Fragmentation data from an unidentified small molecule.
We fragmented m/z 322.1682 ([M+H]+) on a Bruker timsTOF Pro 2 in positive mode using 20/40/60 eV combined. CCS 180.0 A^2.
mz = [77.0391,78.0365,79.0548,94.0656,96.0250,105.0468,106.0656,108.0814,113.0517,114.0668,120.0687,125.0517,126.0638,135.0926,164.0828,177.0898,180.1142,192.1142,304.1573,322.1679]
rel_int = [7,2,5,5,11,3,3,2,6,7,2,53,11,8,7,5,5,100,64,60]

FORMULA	C15H20FN5O2
SMILES	Cn1nc(C2CC(O)C(CNc3ncccc3F)C2)n(C)c1=O
